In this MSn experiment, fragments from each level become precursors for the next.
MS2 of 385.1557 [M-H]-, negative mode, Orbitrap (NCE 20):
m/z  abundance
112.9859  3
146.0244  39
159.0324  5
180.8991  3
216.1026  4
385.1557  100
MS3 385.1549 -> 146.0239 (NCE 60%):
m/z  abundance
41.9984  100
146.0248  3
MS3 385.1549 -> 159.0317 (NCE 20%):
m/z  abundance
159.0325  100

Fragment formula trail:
C24H21N2O3- -(C16H17NO)-> C8H4NO2-
C24H21N2O3- -(C15H16NO)-> C9H5NO2-
What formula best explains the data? C24H22N2O3
Annotation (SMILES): CC(C)CC(C(=O)Nc1ccc2ccccc2c1)N1C(=O)c2ccccc2C1=O
